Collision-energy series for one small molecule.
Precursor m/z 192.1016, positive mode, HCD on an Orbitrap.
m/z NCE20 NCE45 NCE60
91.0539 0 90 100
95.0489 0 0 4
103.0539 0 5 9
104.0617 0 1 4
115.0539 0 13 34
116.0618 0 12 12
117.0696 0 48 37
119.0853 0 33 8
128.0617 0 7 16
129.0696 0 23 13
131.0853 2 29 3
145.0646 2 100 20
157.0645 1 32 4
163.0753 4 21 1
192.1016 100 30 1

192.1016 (C11H14NO2+) is most intense at low collision energy but is overtaken by 91.0539 (C7H7+) at high collision energy.
- By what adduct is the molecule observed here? [M+H]+
- Formula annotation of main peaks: 163.0753 C10H11O2+; 157.0645 C11H9O+; 145.0646 C10H9O+; 131.0853 C10H11+; 129.0696 C10H9+; 128.0617 C10H8+; 119.0853 C9H11+; 117.0696 C9H9+
- What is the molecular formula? C11H13NO2
- Molecular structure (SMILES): O=C(O)c1ccc2c(c1)CCNCC2
